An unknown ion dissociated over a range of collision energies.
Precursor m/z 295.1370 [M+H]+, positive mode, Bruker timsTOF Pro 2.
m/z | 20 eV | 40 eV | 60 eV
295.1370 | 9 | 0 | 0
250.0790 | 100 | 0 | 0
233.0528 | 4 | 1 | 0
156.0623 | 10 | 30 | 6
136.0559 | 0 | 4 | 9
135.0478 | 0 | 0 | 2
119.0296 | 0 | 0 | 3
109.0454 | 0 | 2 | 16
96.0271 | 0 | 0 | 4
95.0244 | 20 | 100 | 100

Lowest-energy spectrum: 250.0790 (C12H10F2N3O+) on top. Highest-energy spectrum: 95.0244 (C4H3N2O+) on top.
- MS2 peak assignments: 250.0790 C12H10F2N3O+; 156.0623 C8H8F2N+; 109.0454 C7H6F+; 95.0244 C4H3N2O+
- MolecularFormula: C14H16F2N4O
- Translate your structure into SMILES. CN(C)C(CNC(=O)c1cc[nH]n1)c1c(F)cccc1F
